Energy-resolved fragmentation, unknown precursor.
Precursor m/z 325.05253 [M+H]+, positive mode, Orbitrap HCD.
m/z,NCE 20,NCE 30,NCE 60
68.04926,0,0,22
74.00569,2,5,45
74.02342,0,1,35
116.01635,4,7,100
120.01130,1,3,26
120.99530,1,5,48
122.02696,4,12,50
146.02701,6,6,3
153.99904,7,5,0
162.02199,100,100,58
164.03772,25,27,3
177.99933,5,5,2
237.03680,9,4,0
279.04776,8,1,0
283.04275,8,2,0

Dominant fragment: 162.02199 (C5H8NO3S+) at low energy, 116.01635 (C4H6NOS+) at high energy.
{"formula": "C10H16N2O6S2", "class": "Carboxylic acids and derivatives / Amino acids, peptides, and analogues", "smiles": "CC(=O)NC(CSSCC(NC(C)=O)C(=O)O)C(=O)O", "name": "N,N'-Diacetyl-L-cystine"}
